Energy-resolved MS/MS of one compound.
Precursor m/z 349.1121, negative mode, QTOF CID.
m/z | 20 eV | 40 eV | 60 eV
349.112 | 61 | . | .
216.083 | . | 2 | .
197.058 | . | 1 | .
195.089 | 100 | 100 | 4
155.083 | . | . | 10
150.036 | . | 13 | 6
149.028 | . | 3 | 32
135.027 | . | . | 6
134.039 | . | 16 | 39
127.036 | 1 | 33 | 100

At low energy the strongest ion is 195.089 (C8H11N4O2-), but at high energy 127.036 (C7H5F2-) outgrows it.
Adduct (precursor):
[M-H]-
Elemental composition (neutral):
C16H16F2N4O3
Output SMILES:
O1CC2CN(C(=O)Cc3c(F)cccc3F)CC2(c2nnc(N)o2)C1
